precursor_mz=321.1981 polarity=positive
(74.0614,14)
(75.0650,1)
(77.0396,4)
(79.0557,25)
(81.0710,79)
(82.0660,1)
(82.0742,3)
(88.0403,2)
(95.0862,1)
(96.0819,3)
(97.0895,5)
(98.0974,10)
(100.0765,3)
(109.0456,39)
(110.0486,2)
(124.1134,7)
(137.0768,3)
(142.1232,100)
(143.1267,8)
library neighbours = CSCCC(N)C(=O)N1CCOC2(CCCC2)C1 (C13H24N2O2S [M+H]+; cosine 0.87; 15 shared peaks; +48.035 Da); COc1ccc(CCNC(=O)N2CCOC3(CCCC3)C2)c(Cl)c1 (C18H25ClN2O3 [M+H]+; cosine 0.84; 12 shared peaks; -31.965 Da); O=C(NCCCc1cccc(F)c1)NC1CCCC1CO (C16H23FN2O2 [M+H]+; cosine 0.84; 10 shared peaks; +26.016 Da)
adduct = [M+H]+
formula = C18H25FN2O2
fragments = 142.1232 C8H16NO+, 109.0456 C7H6F+, 81.0710 C6H9+
diagnostic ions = 109.0456 = fluorobenzyl
smiles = CC(CNC(=O)N1CCOCC2(CCC2)C1)c1ccc(F)cc1
name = N-[2-(4-fluorophenyl)propyl]-6-oxa-9-azaspiro[3.6]decane-9-carboxamide
instrument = Bruker timsTOF Pro 2
collision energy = 40 eV
ccs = 172.4
